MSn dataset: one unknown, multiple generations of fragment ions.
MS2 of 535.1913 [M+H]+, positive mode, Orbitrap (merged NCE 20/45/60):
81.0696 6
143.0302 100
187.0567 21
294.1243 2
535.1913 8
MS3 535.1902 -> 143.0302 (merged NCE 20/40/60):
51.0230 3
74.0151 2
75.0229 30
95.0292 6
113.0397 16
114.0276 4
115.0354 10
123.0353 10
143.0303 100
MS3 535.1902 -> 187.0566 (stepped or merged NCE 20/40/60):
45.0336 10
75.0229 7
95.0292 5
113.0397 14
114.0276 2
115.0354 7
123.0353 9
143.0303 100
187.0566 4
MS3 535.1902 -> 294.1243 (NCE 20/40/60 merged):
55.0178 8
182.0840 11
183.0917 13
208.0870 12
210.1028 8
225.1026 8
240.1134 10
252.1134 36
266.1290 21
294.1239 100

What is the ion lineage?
C27H25F2N6O4+ -(C20H20N6O3)-> C7H5F2O+
C27H25F2N6O4+ -(C18H16N6O2)-> C9H9F2O2+
Formula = C27H24F2N6O4
Class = Organoheterocyclic compounds > Benzopyrazoles > Indazoles
Smiles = COc1cnccc1Nc1nc(-c2nn(Cc3c(F)cc(OCCO)cc3F)c3ccccc23)ncc1OC
